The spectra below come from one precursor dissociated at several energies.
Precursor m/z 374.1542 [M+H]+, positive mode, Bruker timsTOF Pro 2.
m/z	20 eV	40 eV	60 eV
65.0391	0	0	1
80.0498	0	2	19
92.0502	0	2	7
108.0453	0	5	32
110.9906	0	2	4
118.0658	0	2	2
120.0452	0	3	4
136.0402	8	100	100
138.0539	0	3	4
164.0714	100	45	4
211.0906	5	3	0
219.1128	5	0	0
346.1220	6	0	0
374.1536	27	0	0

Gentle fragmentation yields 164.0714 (C9H10NO2+) as the main ion, while stronger fragmentation makes 136.0402 (C7H6NO2+) the main ion.
Question: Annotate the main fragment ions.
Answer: 164.0714 C9H10NO2+, 136.0402 C7H6NO2+, 108.0453 C6H6NO+, 80.0498 C5H6N+
Question: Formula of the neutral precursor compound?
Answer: C19H23N3O3S
Question: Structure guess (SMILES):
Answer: c1cc(C(=O)NC2CCN(C(=O)c3ccc(C)nc3OCC)CC2)cs1
Question: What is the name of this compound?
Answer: N-[1-(2-ethoxy-6-methylpyridine-3-carbonyl)piperidin-4-yl]thiophene-3-carboxamide
